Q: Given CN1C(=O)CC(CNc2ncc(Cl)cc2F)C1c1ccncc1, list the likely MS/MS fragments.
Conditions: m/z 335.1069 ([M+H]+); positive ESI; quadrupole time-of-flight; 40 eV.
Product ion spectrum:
ProductMz, Rel. Int., label
80.050, 0.66, C5H6N+
98.061, 0.07, C5H8NO+
105.046, 0.08, 
107.061, 0.13, C6H7N2+
110.061, 0.27, C6H8NO+
117.058, 0.13, 
118.065, 0.14, C8H8N+
120.069, 0.10, 
120.081, 0.17, C8H10N+
122.084, 0.22, C7H10N2+
130.066, 1.00, 
132.081, 0.23, C9H10N+
146.061, 0.17, C9H8NO+
147.092, 0.17, C9H11N2+
158.061, 0.24, C10H8NO+
159.013, 0.99, C6H5ClFN2+
161.108, 0.50, 
177.102, 0.17, C10H13N2O+
189.103, 0.78, C11H13N2O+
